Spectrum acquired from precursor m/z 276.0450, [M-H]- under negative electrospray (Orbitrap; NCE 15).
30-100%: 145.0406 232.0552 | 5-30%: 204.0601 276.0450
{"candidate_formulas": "C10H5F2N7O (-0.3 ppm), C12H11N3O3S (+0.6 ppm), C9H15ClF3NOS (+2.8 ppm), C8H15F3NO2PS (+3.4 ppm); 22 CHNOPSFCl formulas within 5 ppm", "formula": "C12H11N3O3S", "neutral_losses": "CO2 (carbon dioxide) to 232.0552", "smiles": "O=C(O)c1csc(CCNC(=O)c2ccccn2)n1"}
